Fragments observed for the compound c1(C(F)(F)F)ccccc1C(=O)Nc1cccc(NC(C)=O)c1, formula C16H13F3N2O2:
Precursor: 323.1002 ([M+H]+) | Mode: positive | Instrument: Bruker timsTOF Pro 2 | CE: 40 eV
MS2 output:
263.083:19[C16H11N2O2+] 261.085:4 241.077:100[C14H10FN2O+] 222.056:8[C14H8NO2+] 221.070:22[C14H9N2O+] 214.066:3 213.082:5 199.088:21 194.061:3 178.066:10 173.021:79[C8H4F3O+] 156.069:6 145.026:31[C7H4F3+] 134.060:14[C8H8NO+] 130.029:5[C8H4NO+] 116.051:5 110.072:3 92.050:27[C6H6N+] 79.055:9 65.039:6
CCS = 185.2
